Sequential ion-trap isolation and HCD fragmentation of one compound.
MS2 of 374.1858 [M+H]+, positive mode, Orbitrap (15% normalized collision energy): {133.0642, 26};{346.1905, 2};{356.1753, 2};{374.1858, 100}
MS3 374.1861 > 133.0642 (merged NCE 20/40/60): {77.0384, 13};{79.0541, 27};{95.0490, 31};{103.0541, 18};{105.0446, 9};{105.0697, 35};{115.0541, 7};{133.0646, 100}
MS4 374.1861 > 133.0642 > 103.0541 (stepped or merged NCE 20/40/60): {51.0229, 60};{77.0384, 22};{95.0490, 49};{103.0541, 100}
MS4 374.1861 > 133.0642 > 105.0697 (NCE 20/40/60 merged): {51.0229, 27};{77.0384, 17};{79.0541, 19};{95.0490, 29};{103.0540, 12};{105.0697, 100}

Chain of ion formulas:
C23H24N3O2+ -(C14H15N3O)-> C9H9O+ -(CH2O)-> C8H7+
C23H24N3O2+ -(C14H15N3O)-> C9H9O+ -(CO)-> C8H9+
Which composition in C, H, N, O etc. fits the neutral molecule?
C23H23N3O2
What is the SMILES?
O=C(C1OCCc2ccccc21)N1CCC(c2ccc3cccnc3n2)CC1
